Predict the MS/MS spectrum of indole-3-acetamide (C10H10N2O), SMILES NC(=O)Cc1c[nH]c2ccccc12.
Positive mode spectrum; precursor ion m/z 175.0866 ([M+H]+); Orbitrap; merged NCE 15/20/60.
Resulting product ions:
m/z  relative abundance  Annotation
95.0490  5
103.0541  15
130.0651  100  C9H8N+
158.0601  8  C10H8NO+
175.0869  7  C10H11N2O+
